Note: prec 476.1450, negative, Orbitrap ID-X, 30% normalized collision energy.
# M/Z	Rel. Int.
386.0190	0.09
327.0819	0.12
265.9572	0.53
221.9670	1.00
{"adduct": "[M+Cl]-", "candidate_formulas": "C20H31N3O4S2 (0.0 ppm), C21H24FN7OS (+2.0 ppm), C20H35Cl2FNO2P (-2.4 ppm); 85 CHNOPSFCl formulas within 5 ppm", "formula": "C20H31N3O4S2", "groups": "amide, sulfonamide, piperidine, thiophene", "smiles": "O=C(NC1CCC(C)CC1)C1CCN(S(=O)(=O)c2cc(C(=O)N(C)C)cs2)CC1", "name": "1-{[4-(DIMETHYLCARBAMOYL)THIOPHEN-2-YL]SULFONYL}-N-(4-METHYLCYCLOHEXYL)PIPERIDINE-4-CARBOXAMIDE"}
